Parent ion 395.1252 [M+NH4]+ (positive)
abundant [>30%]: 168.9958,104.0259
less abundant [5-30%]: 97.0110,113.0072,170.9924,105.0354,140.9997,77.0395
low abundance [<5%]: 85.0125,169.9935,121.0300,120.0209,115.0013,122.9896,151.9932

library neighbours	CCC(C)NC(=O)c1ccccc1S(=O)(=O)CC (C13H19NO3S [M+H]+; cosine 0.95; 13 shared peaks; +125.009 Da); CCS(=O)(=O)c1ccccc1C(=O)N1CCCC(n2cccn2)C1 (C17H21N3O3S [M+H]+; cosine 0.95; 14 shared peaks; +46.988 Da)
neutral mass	377.0933
formula	C18H19NO6S
precursor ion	C18H23N2O6S+
fragments	168.9958 C7H5O3S+; 140.9997 C6H5O2S+; 121.0300 C7H5O2+; 104.0259 C7H4O+; 97.0110 C5H5S+; 77.0395 C6H5+
diagnostic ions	77.0395 = phenyl
groups	ester; amide; sulfone; methoxy; benzene ring
name	methyl 2-{3-[2-(ethanesulfonyl)benzamido]phenoxy}acetate
smiles	O=S(=O)(CC)c1ccccc1C(=O)Nc1cccc(OCC(=O)OC)c1
instrument	Bruker timsTOF Pro 2
collision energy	60 eV
ccs	254.2
